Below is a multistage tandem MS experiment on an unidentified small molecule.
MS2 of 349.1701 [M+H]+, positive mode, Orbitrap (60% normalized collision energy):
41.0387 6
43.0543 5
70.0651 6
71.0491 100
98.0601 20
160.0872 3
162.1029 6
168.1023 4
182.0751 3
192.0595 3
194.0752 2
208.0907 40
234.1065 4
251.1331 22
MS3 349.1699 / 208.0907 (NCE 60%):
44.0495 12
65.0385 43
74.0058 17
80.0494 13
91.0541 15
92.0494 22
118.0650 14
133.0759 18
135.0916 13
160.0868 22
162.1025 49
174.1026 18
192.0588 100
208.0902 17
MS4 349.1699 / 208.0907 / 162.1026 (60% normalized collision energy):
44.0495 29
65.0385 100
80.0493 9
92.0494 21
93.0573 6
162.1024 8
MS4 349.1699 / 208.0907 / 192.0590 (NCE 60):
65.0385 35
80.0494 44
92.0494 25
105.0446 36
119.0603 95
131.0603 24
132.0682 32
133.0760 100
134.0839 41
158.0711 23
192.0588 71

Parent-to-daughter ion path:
C17H25N4O2S+, minus C7H11NO2 gives C10H14N3S+, minus CH2S gives C9H12N3+
C17H25N4O2S+, minus C7H11NO2 gives C10H14N3S+, minus CH4 gives C9H10N3S+
formula: C17H24N4O2S
smiles: CSc1nc(C2CC2)cc(N2CCN(C(=O)C3CCCO3)CC2)n1
